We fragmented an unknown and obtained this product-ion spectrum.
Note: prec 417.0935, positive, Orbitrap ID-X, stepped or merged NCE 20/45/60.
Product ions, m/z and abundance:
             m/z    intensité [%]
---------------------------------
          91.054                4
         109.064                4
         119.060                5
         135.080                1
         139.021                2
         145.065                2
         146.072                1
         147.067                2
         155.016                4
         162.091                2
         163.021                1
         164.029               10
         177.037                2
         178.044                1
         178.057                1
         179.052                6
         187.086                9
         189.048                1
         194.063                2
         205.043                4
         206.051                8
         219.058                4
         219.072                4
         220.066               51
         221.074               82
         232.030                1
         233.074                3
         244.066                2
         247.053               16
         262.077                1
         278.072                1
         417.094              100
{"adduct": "[M+H]+", "formula": "C20H20N2O4S2", "smiles": "COc1ccc(-c2nc(NC(=O)CS(=O)(=O)c3ccc(C)cc3)sc2C)cc1"}
